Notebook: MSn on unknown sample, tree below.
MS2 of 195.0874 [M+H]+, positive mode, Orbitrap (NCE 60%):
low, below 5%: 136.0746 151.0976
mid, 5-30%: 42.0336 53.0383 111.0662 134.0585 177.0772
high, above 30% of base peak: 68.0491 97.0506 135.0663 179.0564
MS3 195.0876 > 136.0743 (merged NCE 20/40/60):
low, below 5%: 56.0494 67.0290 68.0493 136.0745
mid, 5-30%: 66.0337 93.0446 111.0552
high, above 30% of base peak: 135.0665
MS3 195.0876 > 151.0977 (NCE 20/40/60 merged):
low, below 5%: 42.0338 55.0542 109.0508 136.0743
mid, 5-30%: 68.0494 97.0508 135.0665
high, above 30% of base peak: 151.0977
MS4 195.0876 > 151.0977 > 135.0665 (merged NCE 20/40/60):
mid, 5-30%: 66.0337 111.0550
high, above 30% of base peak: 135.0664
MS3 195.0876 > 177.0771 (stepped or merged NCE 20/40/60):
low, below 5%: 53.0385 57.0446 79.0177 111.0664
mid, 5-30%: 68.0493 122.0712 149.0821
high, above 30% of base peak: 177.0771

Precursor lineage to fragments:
C8H11N4O2+ -(C2H3O2)-> C6H8N4+
C8H11N4O2+ -(CO2)-> C7H11N4+ -(CH4)-> C6H7N4+
C8H11N4O2+ -(H2O)-> C8H9N4O+
Question: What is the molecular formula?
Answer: C8H10N4O2
Question: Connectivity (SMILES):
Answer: CC1=C(C(=O)O)Cn2ncnc2N1C
